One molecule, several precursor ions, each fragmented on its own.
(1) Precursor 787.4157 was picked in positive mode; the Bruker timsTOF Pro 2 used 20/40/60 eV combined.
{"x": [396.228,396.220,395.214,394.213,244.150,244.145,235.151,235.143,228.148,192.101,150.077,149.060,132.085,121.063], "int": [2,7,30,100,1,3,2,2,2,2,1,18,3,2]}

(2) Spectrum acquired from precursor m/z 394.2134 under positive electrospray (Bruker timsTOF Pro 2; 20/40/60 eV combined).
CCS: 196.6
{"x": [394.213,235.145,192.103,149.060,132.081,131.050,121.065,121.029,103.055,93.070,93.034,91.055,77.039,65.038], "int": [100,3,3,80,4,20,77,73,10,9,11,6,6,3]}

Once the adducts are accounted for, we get 393.2042 from 787.4157 as [2M+H]+; 393.2061 from 394.2134 as [M+H]+.
1. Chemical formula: C23H27N3O3
2. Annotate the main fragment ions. from the [2M+H]+ precursor, 394.213 C23H28N3O3+, 149.060 C9H9O2+
3. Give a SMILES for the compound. CCOc1ccccc1C(=O)N1CCN(C2CCc3ccccc3NC2=O)CC1
